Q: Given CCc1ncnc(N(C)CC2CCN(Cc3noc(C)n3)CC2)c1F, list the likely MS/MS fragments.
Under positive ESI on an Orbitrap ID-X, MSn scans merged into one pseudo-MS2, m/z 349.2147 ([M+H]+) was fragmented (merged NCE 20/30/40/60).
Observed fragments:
Masse 56.013 Int. 3
Masse 69.070 Int. 4
Masse 82.065 Int. 7
Masse 94.065 Int. 3
Masse 110.096 Int. 19
Masse 153.102 Int. 5
Masse 194.129 Int. 100
Masse 265.182 Int. 7
Masse 349.215 Int. 8
